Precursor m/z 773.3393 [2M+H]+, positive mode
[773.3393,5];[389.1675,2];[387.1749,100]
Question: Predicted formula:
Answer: C21H26N2O3S
Question: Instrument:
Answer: Bruker timsTOF Pro 2
Question: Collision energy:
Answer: 20 eV
Question: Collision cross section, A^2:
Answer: 277.8
